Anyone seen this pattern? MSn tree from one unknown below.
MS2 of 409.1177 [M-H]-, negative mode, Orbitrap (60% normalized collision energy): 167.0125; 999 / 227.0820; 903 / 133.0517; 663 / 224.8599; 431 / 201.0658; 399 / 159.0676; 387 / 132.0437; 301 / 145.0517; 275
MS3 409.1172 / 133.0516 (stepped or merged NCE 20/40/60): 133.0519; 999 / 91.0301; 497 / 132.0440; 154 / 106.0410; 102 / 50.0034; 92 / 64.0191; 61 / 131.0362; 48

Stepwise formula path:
C20H18ClN6O2-, minus C14H13ClN2O2 gives C6H5N4-
{"formula": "C20H19ClN6O2", "smiles": "COC(=O)c1ccc2nc(C3CCN(c4ncnc5[nH]cc(Cl)c45)CC3)[nH]c2c1"}
